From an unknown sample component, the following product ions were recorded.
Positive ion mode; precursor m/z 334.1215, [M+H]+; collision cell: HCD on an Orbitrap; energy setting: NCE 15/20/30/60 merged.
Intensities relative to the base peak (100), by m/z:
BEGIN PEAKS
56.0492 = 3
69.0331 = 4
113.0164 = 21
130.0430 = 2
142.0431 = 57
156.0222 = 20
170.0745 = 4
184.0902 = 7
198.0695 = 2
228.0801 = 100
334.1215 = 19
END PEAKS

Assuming [M+H]+, subtracting the adduct gives 334.1215 - 1.0073 = 333.1142 Da for the neutral.
A 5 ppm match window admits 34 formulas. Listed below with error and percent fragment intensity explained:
C11H20ClN7OS +1.1 ppm, 100%
C16H19N3O3S -1.5 ppm, 100%
C10H20N7O2PS +1.6 ppm, 100%
C9H19N9OS2 -3.5 ppm, 100%
Although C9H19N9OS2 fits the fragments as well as C16H19N3O3S does, the formula is C16H19N3O3S (-1.5 ppm, RDBE 9).
Main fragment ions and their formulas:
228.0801 C9H14N3O2S+, loss of C7H6O
184.0902 C8H14N3S+, loss of C8H6O3
156.0222 C5H6N3OS+, loss of C11H14O2
142.0431 C5H8N3S+, loss of C11H12O3
113.0164 C4H5N2S+, loss of C12H15NO3
Verdict: N-(5-ethyl-1,3,4-thiadiazol-2-yl)-5-methyl-2-phenyl-1,3-dioxane-5-carboxamide, formula C16H19N3O3S, SMILES CCc1nnc(NC(=O)C2(C)COC(c3ccccc3)OC2)s1.
